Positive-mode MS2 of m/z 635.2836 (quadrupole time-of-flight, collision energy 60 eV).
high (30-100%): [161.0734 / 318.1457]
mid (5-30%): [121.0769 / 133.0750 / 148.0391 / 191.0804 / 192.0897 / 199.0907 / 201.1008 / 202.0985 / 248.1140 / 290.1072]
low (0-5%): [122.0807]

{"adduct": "[2M+H]+", "neutral_mass": "317.1376", "formula": "C16H19N3O4", "groups": "amide; lactam; pyridine; morpholine", "smiles": "CN1C(=O)COC(C(=O)N2CCOC3CC32)C1c1cccnc1", "name": "rac-(5R,6S)-4-methyl-6-{2-oxa-5-azabicyclo[4.1.0]heptane-5-carbonyl}-5-(pyridin-3-yl)morpholin-3-one"}
